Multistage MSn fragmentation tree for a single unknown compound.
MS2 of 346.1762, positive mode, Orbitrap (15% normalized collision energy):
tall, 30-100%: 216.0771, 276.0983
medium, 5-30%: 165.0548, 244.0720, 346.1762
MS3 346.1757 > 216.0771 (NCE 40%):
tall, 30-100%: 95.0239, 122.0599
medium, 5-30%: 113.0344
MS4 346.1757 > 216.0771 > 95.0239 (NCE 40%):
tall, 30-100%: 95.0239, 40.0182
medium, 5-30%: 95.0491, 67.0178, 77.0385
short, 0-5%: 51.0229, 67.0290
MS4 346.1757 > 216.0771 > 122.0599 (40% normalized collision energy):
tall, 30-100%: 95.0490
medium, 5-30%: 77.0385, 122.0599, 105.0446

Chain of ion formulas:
C18H24N3O4+ -(C7H14O2)-> C11H10N3O2+ -(C7H7NO)-> C4H3N2O+
C18H24N3O4+ -(C7H14O2)-> C11H10N3O2+ -(C4H2N2O)-> C7H8NO+
Ion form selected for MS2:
[M+H]+
MolecularFormula:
C18H23N3O4
Give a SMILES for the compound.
CCC(CC)n1nccc1C(=O)NC(C(=O)OC)c1cccc(O)c1
